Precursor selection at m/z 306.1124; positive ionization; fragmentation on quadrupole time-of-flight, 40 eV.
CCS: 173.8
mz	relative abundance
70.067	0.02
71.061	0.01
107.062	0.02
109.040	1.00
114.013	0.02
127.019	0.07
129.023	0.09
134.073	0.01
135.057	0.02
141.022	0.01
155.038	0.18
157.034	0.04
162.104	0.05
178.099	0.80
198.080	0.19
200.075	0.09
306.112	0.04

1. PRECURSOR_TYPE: [M+H]+
2. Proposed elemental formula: C14H16ClN5O
3. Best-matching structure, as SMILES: Cc1[nH]ncc1C(=O)N1CCN(c2ccncc2Cl)CC1
